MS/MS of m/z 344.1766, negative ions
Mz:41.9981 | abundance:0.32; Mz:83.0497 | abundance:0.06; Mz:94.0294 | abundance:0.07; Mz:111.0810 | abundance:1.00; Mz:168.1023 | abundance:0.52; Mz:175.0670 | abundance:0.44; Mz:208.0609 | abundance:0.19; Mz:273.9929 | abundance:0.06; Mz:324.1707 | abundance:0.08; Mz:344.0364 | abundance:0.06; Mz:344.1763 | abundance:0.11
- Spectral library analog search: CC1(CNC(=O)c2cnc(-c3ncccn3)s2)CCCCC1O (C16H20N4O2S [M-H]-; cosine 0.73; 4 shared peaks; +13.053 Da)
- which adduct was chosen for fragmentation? [M-H]-
- Which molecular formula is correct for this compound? C19H24FN3O2
- Which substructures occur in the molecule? amide; alcohol; benzene ring; pyrazole; aryl fluoride
- Compound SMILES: Cn1cc(-c2ccc(F)c(C(=O)NCC3(C)CCCCC3O)c2)cn1
- Instrument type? Orbitrap ID-X
- Energy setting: NCE 30
